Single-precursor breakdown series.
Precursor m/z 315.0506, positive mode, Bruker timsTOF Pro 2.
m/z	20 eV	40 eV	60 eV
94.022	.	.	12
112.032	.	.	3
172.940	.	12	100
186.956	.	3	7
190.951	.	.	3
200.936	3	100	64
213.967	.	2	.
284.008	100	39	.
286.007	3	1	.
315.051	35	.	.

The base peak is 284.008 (C12H12BrFNO+) when the collision energy is low and 172.940 (C6H3BrF+) when it is high.
Q: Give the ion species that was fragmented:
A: [M+H]+
Q: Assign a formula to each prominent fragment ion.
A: 284.008 C12H12BrFNO+, 200.936 C7H3BrFO+, 172.940 C6H3BrF+, 94.022 C6H3F+
Q: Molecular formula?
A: C13H16BrFN2O
Q: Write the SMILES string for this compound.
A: CNCC1CCCN1C(=O)c1cc(F)cc(Br)c1
